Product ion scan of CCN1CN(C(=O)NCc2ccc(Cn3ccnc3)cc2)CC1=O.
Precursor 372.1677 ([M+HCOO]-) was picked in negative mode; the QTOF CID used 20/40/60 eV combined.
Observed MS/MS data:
113.0724:28 212.0826:35 326.1622:100
